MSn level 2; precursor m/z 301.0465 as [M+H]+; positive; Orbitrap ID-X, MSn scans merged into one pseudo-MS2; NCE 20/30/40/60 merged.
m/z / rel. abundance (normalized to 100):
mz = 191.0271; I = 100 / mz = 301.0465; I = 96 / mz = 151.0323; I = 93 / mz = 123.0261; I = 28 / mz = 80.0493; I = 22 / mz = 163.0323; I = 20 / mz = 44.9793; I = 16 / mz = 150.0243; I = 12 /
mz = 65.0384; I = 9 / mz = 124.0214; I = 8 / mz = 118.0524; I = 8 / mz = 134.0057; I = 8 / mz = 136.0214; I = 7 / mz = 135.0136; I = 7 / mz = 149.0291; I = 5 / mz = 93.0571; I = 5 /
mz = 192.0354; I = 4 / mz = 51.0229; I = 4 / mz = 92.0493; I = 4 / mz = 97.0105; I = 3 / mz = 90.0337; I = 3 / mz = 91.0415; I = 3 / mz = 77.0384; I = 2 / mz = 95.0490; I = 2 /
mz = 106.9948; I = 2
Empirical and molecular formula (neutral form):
C15H12N2OS2
Enter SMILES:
O=C(CSc1ccccc1)Nc1ccc2scnc2c1
